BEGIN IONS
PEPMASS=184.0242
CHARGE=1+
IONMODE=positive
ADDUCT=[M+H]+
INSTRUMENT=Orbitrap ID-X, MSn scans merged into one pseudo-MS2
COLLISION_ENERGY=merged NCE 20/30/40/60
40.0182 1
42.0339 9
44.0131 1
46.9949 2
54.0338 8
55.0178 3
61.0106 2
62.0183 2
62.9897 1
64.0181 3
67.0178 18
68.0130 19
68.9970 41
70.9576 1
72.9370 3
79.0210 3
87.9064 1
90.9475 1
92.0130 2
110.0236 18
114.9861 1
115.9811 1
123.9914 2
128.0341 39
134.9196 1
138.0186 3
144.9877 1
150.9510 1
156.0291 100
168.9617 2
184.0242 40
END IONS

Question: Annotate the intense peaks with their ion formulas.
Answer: 156.0291 C6H6NO4+; 110.0236 C5H4NO2+
Question: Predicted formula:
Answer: C7H5NO5
Question: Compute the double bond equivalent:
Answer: 6
Question: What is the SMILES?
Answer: O=C(O)c1cc(=O)cc(C(=O)O)[nH]1
Question: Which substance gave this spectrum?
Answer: Chelidamic acid
